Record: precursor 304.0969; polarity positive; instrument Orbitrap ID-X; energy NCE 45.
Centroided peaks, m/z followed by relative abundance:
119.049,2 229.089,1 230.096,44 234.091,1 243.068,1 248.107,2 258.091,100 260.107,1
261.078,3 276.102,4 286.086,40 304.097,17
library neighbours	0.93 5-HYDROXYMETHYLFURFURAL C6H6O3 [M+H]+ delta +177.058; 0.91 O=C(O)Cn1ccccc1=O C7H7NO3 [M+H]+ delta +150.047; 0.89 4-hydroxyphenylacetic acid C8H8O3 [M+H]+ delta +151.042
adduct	[M+H]+
formula	C19H13NO3
fragments	286.086 C19H12NO2+, 258.091 C18H12NO+, 230.096 C17H12N+
smiles	c12ccccc1cc(C(=O)O)c(-c1cc3ccc(C)cc3o1)n2
